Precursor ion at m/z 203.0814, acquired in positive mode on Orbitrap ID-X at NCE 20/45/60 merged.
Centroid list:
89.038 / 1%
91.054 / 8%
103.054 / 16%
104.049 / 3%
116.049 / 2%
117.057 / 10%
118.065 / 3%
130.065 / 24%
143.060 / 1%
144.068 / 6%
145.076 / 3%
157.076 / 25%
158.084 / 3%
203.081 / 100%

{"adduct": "[M+H]+", "formula": "C11H10N2O2", "smiles": "O=C(O)Cn1cncc1-c1ccccc1"}
